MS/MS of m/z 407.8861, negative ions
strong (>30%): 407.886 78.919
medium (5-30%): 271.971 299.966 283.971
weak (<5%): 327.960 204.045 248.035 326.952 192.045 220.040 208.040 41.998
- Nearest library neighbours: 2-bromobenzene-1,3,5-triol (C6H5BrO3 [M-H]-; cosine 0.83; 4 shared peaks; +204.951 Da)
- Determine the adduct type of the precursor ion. [M-H]-
- Which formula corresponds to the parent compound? C15H9Br2NO3
- NEUTRAL_LOSSES: BrH (hydrogen bromide) to 327.960
- What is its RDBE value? 11
- Putative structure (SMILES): c1(C=C2C(=O)Nc3ccc(Br)cc32)cc(O)c(O)c(Br)c1
- What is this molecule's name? LC3-mHTT-IN-AN1
- MS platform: Orbitrap ID-X, MSn scans merged into one pseudo-MS2
- Energy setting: NCE 20/40/45/60 merged
